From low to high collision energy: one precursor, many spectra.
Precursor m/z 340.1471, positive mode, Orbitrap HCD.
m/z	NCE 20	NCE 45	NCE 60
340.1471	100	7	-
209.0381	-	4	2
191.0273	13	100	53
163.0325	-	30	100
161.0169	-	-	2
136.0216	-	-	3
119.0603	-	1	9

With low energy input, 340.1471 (C19H22N3OS+) is the prominent product ion; with high energy input, 163.0325 (C8H7N2S+) is.
Adduct: [M+H]+
Formula: C19H21N3OS
Smiles: Cc1ccc2c(N)c(C(=O)Nc3ccc(C(C)(C)C)cc3)sc2n1
Name: 3-amino-N-(4-tert-butylphenyl)-6-methylthieno[2,3-b]pyridine-2-carboxamide
